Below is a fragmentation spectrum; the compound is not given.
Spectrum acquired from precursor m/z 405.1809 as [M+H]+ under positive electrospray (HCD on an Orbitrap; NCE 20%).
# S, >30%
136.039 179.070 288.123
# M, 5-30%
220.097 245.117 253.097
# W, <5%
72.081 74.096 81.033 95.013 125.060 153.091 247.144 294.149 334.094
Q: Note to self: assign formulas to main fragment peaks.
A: 288.123 C16H18NO4+; 253.097 C15H13N2O2+; 136.039 C7H6NO2+
Q: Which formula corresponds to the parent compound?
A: C24H24N2O4
Q: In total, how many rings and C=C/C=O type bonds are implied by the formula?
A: 14
Q: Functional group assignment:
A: amide, methoxy, benzene ring, indole, furan
Q: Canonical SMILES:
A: CCOc1ccc(C(CNC(=O)c2ccco2)c2c[nH]c3ccccc23)cc1OC
